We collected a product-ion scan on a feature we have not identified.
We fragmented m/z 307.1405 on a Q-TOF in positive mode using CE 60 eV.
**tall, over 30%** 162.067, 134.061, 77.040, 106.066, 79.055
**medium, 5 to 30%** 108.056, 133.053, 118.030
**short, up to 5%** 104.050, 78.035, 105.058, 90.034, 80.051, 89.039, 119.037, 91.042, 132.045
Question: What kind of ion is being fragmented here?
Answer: [M+H]+
Question: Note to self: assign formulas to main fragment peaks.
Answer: 162.067 C8H8N3O+; 108.056 C5H6N3+; 78.035 C5H4N+
Question: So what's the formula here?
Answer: C14H18N4O4
Question: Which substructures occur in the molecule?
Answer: carboxylic acid, amide, pyrazole, pyrimidine
Question: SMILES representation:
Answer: Cc1[nH]c2ccnn2c(=O)c1CC(=O)NC(C(=O)O)C(C)C
